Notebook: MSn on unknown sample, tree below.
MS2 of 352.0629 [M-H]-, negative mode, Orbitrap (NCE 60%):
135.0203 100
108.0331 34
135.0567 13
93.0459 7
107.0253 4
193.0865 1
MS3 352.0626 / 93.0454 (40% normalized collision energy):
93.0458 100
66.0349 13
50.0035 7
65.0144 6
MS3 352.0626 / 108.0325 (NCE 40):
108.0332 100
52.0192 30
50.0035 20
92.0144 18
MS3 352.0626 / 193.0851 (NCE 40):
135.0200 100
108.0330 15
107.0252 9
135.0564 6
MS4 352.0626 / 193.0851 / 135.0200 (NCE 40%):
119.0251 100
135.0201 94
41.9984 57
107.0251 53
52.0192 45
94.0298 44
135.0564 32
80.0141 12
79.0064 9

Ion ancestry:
C16H16Cl2N3O2-, minus C11H11Cl2NO2 gives C5H5N2-
C16H16Cl2N3O2-, minus C7H5Cl2 gives C9H11N3O2-, minus C3H8N gives C6H3N2O2-
Give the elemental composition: C16H17Cl2N3O2
Deduced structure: O=C(CC(C)N)Nc1ccc(=O)n(Cc2ccc(Cl)c(Cl)c2)c1
